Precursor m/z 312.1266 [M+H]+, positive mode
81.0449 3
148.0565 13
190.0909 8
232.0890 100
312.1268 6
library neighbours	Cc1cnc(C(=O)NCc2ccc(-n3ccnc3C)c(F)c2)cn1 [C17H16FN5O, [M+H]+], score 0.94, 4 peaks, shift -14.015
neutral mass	311.1182
formula	C16H14FN5O
smiles	n1ccn(-c2ccc(CNC(=O)c3ncccn3)cc2F)c1C
instrument	Bruker timsTOF Pro 2
collision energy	40 eV
ccs	178.4
